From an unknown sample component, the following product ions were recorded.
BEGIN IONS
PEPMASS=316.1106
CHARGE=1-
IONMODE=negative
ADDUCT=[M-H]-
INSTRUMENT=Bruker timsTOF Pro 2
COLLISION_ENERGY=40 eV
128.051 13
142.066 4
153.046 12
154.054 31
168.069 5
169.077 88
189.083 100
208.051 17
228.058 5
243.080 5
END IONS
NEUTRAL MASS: 317.1176
PRECURSOR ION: C16H15FN3O3-
FORMULA: C16H16FN3O3
RDBE: 10
GROUPS: carboxylic acid; amide; benzene ring; pyrazole; aryl fluoride
NAME: 1-[4-(3,5-dimethyl-1H-pyrazol-1-yl)-3-fluorobenzamido]cyclopropane-1-carboxylic acid
SMILES: Cc1cc(C)n(-c2ccc(C(=O)NC3(C(=O)O)CC3)cc2F)n1
